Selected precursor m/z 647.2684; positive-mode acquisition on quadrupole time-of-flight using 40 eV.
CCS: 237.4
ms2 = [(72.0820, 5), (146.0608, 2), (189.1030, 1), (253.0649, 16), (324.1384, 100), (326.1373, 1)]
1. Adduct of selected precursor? [2M+H]+
2. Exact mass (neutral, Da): 323.1304
3. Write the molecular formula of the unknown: C15H21N3O3S
4. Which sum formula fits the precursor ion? C30H43N6O6S2+
5. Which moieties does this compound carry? amide, sulfonamide, pyridine, pyrrolidine
6. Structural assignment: O=C(NCCS(=O)(=O)N1CCCC1)C1CC1c1cccnc1
